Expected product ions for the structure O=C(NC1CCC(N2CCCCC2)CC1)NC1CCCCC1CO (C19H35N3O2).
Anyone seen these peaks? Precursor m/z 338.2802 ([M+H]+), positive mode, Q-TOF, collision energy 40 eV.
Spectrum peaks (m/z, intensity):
30-100%: 209.165 [C12H21N2O+]. 5-30%: 81.070 [C6H9+]; 86.097 [C5H12N+]; 95.086 [C7H11+]; 98.097 [C6H12N+]; 130.123 [C7H16NO+]; 183.186 [C11H23N2+]. 0-5%: 166.159 [C11H20N+]; 253.191 [C14H25N2O2+].
CCS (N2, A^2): 186.8
